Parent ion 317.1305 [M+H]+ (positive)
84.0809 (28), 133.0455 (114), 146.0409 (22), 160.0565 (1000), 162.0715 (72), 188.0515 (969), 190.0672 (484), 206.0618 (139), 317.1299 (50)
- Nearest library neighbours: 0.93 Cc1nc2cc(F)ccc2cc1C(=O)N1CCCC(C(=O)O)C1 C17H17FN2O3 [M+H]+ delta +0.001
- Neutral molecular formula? C17H17FN2O3
- Give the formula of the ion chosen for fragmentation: C17H18FN2O3+
- Characteristic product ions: 84.0809 = tetrahydropyridinium (piperidine type)
- In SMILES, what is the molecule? Cc1nc2cc(F)ccc2cc1C(=O)N1CCCCC1C(=O)O
- Which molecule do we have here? 1-(7-fluoro-2-methylquinoline-3-carbonyl)piperidine-2-carboxylic acid
- Instrument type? Bruker timsTOF Pro 2
- Energy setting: 40 eV
- Collision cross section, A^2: 172.3
